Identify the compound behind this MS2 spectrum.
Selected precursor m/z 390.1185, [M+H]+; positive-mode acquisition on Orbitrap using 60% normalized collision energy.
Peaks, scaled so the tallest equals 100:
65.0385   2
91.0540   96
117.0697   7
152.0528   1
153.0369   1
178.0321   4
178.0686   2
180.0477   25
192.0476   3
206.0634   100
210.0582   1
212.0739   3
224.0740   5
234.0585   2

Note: [M+H]+ assumed; M = 390.1185 - 1.0073 = 389.1112 Da.
Of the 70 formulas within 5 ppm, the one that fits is C20H23NO3S2 (-1.8 ppm, RDBE 10).
Main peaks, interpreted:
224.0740 C11H14NO2S+, loss of C9H10OS
212.0739 C10H14NO2S+, loss of C10H10OS
206.0634 C11H12NOS+, loss of C9H12O2S
192.0476 C10H10NOS+, loss of C10H14O2S
180.0477 C9H10NOS+, loss of C11H14O2S
178.0321 C9H8NOS+, loss of C11H16O2S
91.0540 C7H7+, loss of C13H17NO3S2; benzyl/tropylium
Fragment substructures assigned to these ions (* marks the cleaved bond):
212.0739 *Nc1sc2c(c1C(=O)OC)CCCC2
206.0634 *c1c(NC(=O)C(*)C)sc2c1CCCC2
192.0476 *NC(=O)C(C)SCc1ccccc1
91.0540 *Cc1ccccc1
Here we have methyl 2-{[2-(benzylsulfanyl)propanoyl]amino}-4,5,6,7-tetrahydro-1-benzothiophene-3-carboxylate, C20H23NO3S2, whose SMILES is COC(=O)c1c(NC(=O)C(C)SCc2ccccc2)sc2c1CCCC2.
